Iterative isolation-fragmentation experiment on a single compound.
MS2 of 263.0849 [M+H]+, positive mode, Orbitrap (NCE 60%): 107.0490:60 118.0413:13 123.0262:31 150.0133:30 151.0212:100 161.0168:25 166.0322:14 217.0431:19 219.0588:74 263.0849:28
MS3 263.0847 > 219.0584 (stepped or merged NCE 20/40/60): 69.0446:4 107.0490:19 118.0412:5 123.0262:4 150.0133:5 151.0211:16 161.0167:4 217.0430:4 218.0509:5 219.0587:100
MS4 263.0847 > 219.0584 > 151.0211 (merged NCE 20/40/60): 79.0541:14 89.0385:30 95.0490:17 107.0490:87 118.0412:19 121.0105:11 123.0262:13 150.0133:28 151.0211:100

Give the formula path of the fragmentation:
C13H15N2O2S+ -(C2H4O)-> C11H11N2OS+
{"formula": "C13H14N2O2S", "smiles": "Oc1ccc(-c2csc(N3CCOCC3)n2)cc1"}
